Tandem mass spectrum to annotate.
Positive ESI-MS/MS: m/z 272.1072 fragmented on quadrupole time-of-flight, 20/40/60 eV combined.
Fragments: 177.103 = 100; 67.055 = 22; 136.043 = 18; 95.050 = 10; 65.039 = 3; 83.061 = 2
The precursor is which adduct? [M+H]+
Molecular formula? C11H17N3O3S
Propose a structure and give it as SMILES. CC(C)(NS(C)(=O)=O)c1noc(C2CC=CC2)n1
Assigned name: N-{2-[5-(cyclopent-3-en-1-yl)-1,2,4-oxadiazol-3-yl]propan-2-yl}methanesulfonamide
